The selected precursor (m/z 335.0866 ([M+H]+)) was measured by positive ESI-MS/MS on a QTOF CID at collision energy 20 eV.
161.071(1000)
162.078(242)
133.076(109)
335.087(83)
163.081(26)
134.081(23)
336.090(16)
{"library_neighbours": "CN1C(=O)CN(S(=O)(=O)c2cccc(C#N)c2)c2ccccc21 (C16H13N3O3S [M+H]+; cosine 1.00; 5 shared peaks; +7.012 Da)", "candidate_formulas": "C16H15FN2O3S (+1.7 ppm), C9H16F2N2O9 (-9.2 ppm), C13H11FN6O4 (-9.8 ppm); 99 CHNOPSFCl formulas within 10 ppm", "formula": "C16H15FN2O3S", "smiles": "Cc1cc(S(=O)(=O)N2CC(=O)N(C)c3ccccc32)ccc1F"}
